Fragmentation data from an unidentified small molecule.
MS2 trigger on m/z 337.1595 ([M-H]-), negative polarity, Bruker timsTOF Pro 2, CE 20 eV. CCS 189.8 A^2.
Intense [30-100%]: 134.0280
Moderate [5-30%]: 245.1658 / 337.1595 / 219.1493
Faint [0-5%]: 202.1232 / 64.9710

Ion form [M-H]-; neutral M computed as 337.1595 + 1.0073 = 338.1668.
Accurate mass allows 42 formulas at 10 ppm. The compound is C17H26N2O3S (+1.1 ppm, 6 rings plus double bonds).
Fragment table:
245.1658 C15H21N2O-, loss of C2H4O2S
219.1493 C13H19N2O-, loss of C4H6O2S
202.1232 C13H16NO-, loss of C4H9NO2S
134.0280 C4H8NO2S-, loss of C13H17NO
Candidate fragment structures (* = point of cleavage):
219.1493 *N(*)C(=O)NC(C)c1ccc(C(C)(C)C)cc1
202.1232 *C(=O)NC(C)c1ccc(C(C)(C)C)cc1
134.0280 *N1CCS(=O)(=O)CC1
What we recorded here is N-[1-(4-tert-butylphenyl)ethyl]-1,1-dioxo-1lambda6-thiomorpholine-4-carboxamide, with formula C17H26N2O3S and SMILES C1CS(=O)(=O)CCN1C(=O)NC(C)c1ccc(C(C)(C)C)cc1.
